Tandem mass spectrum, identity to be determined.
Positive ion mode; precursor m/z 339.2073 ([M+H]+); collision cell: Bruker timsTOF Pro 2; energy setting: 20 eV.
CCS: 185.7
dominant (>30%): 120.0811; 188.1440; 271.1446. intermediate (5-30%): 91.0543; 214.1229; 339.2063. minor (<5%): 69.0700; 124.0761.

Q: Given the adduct [M+H]+, what is the neutral mass? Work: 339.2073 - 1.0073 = 338.2000 Da.
Of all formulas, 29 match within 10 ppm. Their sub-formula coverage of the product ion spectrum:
C12H28FN6O2P +1.4 ppm, 63%
C21H26N2O2 +1.8 ppm, 100%
C11H24F2N8O2 +2.9 ppm, 63%
C16H27ClN6 +4.3 ppm, 92%
Best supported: C21H26N2O2, mass error +1.8 ppm, RDBE 10.
Candidate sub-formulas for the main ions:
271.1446 C16H19N2O2+, loss of C5H8
214.1229 C14H16NO+, loss of C7H11NO
188.1440 C13H18N+, loss of C8H9NO2
124.0761 C7H10NO+, loss of C14H17NO
120.0811 C8H10N+, loss of C13H17NO2
91.0543 C7H7+, loss of C14H20N2O2; benzyl/tropylium
These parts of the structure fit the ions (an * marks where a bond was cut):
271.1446 *N(CC(=O)Nc1ccccc1OC)Cc1ccccc1
214.1229 *C(=O)CN(Cc1ccccc1)C(C)C1CC1
188.1440 *CN(Cc1ccccc1)C(C)C1CC1
124.0761 *Nc1ccccc1OC
Identified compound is 2-[benzyl(1-cyclopropylethyl)amino]-N-(2-methoxyphenyl)acetamide; C21H26N2O2; COc1ccccc1NC(=O)CN(Cc1ccccc1)C(C)C1CC1
